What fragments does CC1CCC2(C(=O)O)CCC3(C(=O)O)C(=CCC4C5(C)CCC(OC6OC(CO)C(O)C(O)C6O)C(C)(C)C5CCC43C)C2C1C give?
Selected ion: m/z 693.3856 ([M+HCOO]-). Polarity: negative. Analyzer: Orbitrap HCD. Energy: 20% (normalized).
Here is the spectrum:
strong (>30%): 603.388 [C35H55O8-]
medium (5-30%): 647.377 [C36H55O10-]
weak (<5%): 279.085
